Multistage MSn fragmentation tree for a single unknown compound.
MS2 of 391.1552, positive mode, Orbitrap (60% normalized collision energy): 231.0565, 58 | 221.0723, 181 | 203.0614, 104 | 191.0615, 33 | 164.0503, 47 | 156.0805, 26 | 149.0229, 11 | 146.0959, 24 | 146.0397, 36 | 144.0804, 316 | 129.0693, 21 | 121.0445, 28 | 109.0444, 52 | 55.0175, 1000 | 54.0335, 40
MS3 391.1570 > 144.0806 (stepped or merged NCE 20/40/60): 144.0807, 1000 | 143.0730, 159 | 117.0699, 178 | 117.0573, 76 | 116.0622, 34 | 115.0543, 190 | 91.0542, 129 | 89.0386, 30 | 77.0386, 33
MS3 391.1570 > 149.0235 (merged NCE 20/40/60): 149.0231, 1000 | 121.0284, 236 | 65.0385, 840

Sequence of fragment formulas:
C22H20FN4O2+ -(C12H10FN3O2)-> C10H10N+
adduct: [M+H]+
formula: C22H19FN4O2
smiles: O=C(Cn1cnc(-c2ccc(F)cc2)cc1=O)NCCc1c[nH]c2ccccc12
